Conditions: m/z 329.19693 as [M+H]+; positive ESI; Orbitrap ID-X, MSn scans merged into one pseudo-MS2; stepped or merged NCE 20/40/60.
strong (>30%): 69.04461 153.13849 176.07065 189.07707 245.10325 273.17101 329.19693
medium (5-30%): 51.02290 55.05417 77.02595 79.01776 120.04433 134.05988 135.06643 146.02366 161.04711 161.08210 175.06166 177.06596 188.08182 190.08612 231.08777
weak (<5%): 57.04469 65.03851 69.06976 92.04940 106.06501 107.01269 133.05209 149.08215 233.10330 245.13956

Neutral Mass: 328.1899
Precursor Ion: C18H25N4O2+
Fragments: 273.17101 C15H21N4O+; 245.10325 C12H13N4O2+; 231.08777 C11H11N4O2+; 189.07707 C9H9N4O+; 161.08210 C8H9N4+; 135.06643 C6H7N4+; 55.05417 C4H7+; 51.02290 C4H3+
Formula: C18H24N4O2
Rdbe: 9
Groups: benzene ring; piperidine
Smiles: CC1CCN(c2nnc(-c3ccc4c(c3)OCCO4)n2C)CC1C
